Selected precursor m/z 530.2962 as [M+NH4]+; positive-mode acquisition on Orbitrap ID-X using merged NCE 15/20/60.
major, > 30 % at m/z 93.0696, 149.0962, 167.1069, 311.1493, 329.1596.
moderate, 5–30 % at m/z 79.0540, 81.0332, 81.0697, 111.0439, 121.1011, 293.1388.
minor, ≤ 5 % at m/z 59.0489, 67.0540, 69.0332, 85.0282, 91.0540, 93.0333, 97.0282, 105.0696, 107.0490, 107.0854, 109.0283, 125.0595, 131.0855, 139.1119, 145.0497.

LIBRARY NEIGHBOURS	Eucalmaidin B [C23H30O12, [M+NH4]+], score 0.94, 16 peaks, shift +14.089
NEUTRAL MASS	512.2621
CANDIDATE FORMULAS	C26H40O10 (+0.4 ppm), C21H40F4O9 (+3.0 ppm), C21H41ClF4N2O5 (-3.2 ppm); 109 CHNOPSFCl formulas within 5 ppm
FORMULA	C26H40O10
CLASS	Lipids and lipid-like molecules / Saccharolipids
NP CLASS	Terpenoids > Sesquiterpenoids > Germacrane sesquiterpenoids
GROUPS	ester, alcohol, glycoside
NAME	Cuniloside B
SMILES	CC(C)(O)C1CC=C(C(=O)OCC2OC(OC(=O)C3=CCC(C(C)(C)O)CC3)C(O)C(O)C2O)CC1
REPORTED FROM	Eucalyptus globulus, Eucalyptus polybractea, Eucalyptus froggattii, Eucalyptus cypellocarpa and others
